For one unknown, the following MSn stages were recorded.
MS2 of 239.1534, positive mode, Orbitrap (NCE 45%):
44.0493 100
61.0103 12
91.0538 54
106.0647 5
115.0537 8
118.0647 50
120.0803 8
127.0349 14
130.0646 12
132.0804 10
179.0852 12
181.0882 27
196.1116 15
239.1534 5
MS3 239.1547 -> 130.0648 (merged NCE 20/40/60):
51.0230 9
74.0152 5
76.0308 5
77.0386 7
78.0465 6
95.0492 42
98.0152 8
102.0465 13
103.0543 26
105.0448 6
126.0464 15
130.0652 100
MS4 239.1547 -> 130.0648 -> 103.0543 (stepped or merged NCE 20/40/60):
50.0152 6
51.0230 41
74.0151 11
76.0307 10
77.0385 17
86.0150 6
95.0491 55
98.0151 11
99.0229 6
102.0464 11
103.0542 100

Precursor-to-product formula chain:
C16H19N2+ -(C7H11N)-> C9H8N+ -(CHN)-> C8H7+
- State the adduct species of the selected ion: [M+H]+
- From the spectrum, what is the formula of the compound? C16H18N2
- Report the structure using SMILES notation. CN1Cc2c(N)cccc2C(c2ccccc2)C1
- Which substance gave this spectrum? Nomifensine
